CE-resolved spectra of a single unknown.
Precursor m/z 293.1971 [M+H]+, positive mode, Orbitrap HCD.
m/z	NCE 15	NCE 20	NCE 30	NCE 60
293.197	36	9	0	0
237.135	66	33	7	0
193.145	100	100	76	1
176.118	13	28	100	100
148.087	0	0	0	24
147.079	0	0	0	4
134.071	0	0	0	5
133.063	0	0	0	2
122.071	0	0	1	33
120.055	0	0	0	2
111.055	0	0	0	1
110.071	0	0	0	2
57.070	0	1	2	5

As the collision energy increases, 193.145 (C10H17N4+) gives way to 176.118 (C10H14N3+) as the dominant ion.
Question: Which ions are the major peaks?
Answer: 237.135 C11H17N4O2+, 193.145 C10H17N4+, 176.118 C10H14N3+, 148.087 C8H10N3+, 122.071 C6H8N3+
Question: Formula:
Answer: C15H24N4O2
Question: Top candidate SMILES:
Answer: C1CCN(c2ncccc2N)CC1NC(=O)OC(C)(C)C
Question: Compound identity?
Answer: tert-butyl (1-(3-aminopyridin-2-yl)piperidin-3-yl)carbamate
